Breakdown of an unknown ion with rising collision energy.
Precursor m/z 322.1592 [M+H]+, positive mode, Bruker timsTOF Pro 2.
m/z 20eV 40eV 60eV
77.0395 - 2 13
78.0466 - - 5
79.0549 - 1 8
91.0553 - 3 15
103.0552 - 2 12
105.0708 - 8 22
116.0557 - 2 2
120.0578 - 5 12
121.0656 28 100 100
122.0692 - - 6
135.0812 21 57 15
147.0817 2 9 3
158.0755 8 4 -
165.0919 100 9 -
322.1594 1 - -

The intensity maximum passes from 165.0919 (C10H13O2+) at low energy to 121.0656 (C8H9O+) at high energy.
Formula	C16H23N3O2S
Smiles	n1c(CC(C)C)nsc1NC(CCO)c1ccc(OC)cc1
